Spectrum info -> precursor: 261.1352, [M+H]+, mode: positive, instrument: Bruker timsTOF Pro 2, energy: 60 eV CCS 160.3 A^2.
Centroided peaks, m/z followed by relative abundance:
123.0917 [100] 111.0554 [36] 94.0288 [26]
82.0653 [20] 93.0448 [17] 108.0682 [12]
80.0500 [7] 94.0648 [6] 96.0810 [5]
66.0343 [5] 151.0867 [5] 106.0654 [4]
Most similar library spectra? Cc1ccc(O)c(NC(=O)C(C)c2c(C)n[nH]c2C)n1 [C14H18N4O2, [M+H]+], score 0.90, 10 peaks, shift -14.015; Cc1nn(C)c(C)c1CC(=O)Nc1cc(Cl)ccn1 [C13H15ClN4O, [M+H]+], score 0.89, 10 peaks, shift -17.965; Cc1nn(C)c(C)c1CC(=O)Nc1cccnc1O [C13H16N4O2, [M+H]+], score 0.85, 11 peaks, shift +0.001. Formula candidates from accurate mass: C13H16N4O2 (+2.3 ppm), C13H24OS2 (+4.1 ppm), C12H20O6 (+7.4 ppm); 11 CHNOPSFCl formulas within 10 ppm. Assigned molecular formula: C13H16N4O2. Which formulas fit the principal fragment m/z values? 123.0917 C7H11N2+, 111.0554 C5H7N2O+, 94.0288 C5H4NO+. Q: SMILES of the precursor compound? Cc1nn(C)c(C)c1CC(=O)Nc1ncccc1O.
